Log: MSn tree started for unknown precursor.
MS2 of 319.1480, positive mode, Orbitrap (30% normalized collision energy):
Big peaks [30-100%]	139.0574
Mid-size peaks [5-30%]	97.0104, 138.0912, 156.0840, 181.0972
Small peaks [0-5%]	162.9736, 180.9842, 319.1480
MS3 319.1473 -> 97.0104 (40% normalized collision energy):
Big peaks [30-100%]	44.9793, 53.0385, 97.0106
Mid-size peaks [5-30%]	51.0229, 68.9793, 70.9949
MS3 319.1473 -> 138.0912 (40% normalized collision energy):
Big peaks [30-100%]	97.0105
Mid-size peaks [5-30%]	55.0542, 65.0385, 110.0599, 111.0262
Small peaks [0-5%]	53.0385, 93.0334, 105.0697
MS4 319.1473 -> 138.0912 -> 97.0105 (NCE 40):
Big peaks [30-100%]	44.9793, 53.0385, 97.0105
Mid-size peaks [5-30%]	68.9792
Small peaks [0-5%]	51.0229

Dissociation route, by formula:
C17H23N2O2S+ -(C9H11NOS)-> C8H12NO+
Fragmented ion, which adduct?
[M+H]+
Neutral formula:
C17H22N2O2S
Deduced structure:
CCOc1ccc(NC(=O)NCC(C)(C)c2ccsc2)cc1
